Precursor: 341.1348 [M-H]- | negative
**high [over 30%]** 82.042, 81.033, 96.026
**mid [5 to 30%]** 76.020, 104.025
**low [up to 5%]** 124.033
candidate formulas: C14H17F3N6O (+1.4 ppm), C16H18N6O3 (-5.7 ppm), C18H24ClFO3 (+6.7 ppm), C16H26ClF3S (+7.3 ppm); 66 CHNOPSFCl formulas within 10 ppm
formula: C14H17F3N6O
groups: urea, pyrazole, trifluoromethyl
smiles: CC(C1CC1)n1nccc1NC(=O)Nc1ccn(CC(F)(F)F)n1
instrument: Bruker timsTOF Pro 2
collision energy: 60 eV
ccs: 183.2
